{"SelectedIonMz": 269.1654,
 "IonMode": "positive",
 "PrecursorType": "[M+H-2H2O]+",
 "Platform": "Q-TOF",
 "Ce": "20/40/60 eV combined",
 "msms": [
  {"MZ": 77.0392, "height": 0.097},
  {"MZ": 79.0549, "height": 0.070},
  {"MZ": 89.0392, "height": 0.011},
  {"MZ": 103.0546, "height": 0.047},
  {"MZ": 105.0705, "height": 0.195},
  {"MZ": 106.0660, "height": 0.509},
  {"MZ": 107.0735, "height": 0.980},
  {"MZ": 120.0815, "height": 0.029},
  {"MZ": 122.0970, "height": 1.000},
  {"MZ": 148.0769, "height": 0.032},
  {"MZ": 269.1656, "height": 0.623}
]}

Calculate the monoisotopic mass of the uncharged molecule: 304.1787. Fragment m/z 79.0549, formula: C6H7+. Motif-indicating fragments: 77.0392 = phenyl. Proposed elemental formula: C17H24N2O3. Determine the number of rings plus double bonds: 7. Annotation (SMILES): COC(=O)CN1CCC(NC2CCOc3ccccc32)CC1.
